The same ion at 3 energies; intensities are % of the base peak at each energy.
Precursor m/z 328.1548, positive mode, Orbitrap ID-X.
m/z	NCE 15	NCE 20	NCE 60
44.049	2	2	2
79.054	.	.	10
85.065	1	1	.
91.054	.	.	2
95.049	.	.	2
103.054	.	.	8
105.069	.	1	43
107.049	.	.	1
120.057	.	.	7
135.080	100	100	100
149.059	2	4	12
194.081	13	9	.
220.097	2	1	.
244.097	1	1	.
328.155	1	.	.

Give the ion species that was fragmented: [M+H]+. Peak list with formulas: 194.081 C10H12NO3+, 149.059 C9H9O2+, 135.080 C9H11O+, 105.069 C8H9+. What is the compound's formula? C19H21NO4. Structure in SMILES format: C(C(=O)NC(C)c1ccc(OC)cc1)c1ccc2c(c1)OCCO2.
